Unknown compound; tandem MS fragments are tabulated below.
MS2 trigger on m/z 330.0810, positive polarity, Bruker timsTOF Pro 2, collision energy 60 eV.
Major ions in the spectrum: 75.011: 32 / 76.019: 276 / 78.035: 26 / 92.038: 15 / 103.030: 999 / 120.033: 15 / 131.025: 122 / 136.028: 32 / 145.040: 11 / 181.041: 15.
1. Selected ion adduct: [M+H]+
2. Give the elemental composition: C15H9F2N5O2
3. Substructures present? nitrile, pyridine
4. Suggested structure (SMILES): N#Cc1cc(-c2nc(-c3cccnc3OCC(F)F)no2)ccn1
